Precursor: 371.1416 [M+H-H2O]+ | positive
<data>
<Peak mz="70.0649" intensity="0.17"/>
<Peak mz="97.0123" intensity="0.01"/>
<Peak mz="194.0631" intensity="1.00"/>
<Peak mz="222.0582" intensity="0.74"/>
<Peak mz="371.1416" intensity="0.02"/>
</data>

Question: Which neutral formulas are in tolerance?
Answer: C20H24N2O4S (-2.0 ppm), C21H25O5P (+2.4 ppm), C20H21F5O2 (-3.3 ppm); 64 CHNOPSFCl formulas within 5 ppm
Question: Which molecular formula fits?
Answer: C20H24N2O4S
Question: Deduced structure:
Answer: COc1ccc(C(O)CNC(=O)C2CCCN2C(=O)Cc2cccs2)cc1
Question: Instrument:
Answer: Orbitrap ID-X
Question: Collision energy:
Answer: 15% (normalized)
